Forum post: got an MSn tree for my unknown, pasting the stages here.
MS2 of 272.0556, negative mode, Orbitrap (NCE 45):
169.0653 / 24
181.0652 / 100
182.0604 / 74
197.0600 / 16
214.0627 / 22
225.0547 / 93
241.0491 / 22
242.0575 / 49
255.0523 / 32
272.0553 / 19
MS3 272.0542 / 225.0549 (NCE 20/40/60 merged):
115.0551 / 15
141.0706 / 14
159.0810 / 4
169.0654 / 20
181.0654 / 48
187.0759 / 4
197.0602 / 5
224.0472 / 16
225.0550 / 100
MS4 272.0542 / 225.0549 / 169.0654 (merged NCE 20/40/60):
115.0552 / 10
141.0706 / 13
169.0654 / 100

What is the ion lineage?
C14H10NO5-, minus HNO2 gives C14H9O3-, minus C2O2 gives C12H9O-
1. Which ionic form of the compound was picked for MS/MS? [M-H]-
2. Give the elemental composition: C14H11NO5
3. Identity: Tolcapone
4. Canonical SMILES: Cc1ccc(C(=O)c2cc(O)c(O)c([N+](=O)[O-])c2)cc1
